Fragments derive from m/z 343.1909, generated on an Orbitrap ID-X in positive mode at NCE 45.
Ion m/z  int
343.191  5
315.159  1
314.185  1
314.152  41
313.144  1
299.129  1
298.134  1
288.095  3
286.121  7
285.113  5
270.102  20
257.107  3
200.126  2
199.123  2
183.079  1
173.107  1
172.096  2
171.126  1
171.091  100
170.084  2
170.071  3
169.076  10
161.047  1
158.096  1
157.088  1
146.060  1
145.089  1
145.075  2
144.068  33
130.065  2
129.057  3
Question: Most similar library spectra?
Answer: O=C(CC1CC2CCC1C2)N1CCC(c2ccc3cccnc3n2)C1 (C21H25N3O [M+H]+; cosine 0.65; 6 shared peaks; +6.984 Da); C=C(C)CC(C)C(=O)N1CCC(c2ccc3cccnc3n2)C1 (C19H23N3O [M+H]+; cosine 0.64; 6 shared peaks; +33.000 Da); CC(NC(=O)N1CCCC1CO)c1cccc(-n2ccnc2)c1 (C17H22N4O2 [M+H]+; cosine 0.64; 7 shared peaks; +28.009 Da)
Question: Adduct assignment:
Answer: [M+H]+
Question: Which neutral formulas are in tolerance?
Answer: C12H20F2N10 (-1.2 ppm), C22H22N4 (-2.4 ppm), C19H31FS2 (-4.4 ppm), C15H27N4O3P (+4.5 ppm); 20 CHNOPSFCl formulas within 5 ppm
Question: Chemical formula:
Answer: C22H22N4
Question: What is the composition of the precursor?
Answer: C22H23N4+
Question: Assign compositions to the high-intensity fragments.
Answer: 314.152 C20H18N4+; 286.121 C18H14N4+; 285.113 C18H13N4+; 270.102 C18H12N3+; 171.091 C11H11N2+; 169.076 C11H9N2+; 144.068 C9H8N2+
Question: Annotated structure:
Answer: C(C)n1c(=NN=c2ccc3ccccc3n2CC)ccc2ccccc21
